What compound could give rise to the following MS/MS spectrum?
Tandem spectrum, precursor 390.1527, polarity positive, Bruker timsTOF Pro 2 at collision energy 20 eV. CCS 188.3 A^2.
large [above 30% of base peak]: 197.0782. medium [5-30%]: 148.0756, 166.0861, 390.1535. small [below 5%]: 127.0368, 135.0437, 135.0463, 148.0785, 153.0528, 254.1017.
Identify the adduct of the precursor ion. [M+H]+
Best-fit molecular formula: C21H21F2NO4
Structure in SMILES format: c1cc(CN(C)C(=O)C2(c3ccc(F)cc3F)CCOCC2)ccc1C(=O)O
